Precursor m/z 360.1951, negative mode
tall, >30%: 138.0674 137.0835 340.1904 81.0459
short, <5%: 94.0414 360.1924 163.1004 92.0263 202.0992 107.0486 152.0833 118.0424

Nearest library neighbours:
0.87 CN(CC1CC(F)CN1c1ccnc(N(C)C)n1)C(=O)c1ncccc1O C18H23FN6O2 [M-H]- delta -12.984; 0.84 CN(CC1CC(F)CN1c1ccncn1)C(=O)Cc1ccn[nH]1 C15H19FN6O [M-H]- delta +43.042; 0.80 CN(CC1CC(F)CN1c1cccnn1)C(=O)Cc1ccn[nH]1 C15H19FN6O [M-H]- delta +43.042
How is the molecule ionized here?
[M-H]-
Neutral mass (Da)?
361.2026
Formula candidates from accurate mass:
C17H24FN7O (-0.7 ppm), C16H28FN3O5 (+3.0 ppm), C14H25F2N7O2 (-3.9 ppm), C10H29FN7O4P (+5.8 ppm), C11H26F3N7O3 (-7.0 ppm); 37 CHNOPSFCl formulas within 10 ppm
What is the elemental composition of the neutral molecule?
C17H24FN7O
Determine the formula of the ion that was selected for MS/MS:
C17H23FN7O-
Annotated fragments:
340.1904 C17H22N7O-, 138.0674 C6H8N3O-, 137.0835 C6H9N4-, 94.0414 C4H4N3-, 81.0459 C4H5N2-
Predicted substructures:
amide, pyrrolidine, imidazole, pyrimidine
What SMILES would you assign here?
Cc1nc(C(=O)N(C)CC2CC(F)CN2c2ccnc(N(C)C)n2)c[nH]1
Instrument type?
Bruker timsTOF Pro 2
Which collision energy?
stepped 20/40/60 eV
CCS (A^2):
191.5
